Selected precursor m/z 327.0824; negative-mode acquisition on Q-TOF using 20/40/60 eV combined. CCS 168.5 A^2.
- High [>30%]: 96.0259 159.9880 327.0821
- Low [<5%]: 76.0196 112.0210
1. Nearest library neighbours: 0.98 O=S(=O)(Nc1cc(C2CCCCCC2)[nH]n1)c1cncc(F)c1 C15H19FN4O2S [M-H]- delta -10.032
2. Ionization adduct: [M-H]-
3. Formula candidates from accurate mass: C14H17FN2O4S (+1.1 ppm), C9H12F4N6O3 (-3.1 ppm), C14H14F2N2O5 (+7.9 ppm), C12H16F4N2O2S (+8.6 ppm), C11H18ClF5O3 (+9.8 ppm); 77 CHNOPSFCl formulas within 10 ppm
4. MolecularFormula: C14H17FN2O4S
5. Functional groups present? carboxylic acid; sulfonamide; pyridine; pyrrolidine; aryl fluoride
6. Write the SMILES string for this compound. C12CCCCC1N(S(=O)(=O)c1cncc(F)c1)C(C(=O)O)C2
